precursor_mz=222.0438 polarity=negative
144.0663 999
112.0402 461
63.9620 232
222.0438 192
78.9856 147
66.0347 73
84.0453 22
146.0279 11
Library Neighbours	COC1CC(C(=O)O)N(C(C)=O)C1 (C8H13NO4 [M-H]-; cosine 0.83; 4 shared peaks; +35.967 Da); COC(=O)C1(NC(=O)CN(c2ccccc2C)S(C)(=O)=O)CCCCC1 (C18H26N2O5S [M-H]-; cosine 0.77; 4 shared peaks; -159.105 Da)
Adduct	[M-H]-
Neutral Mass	223.0514
Formula	C7H13NO5S
Smiles	COC1CC(C(=O)O)N(S(C)(=O)=O)C1
Name	rac-(2r,4s)-1-methanesulfonyl-4-methoxypyrrolidine-2-carboxylic acid
Instrument	Orbitrap ID-X, MSn scans merged into one pseudo-MS2
Collision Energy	merged NCE 20/30/40/60
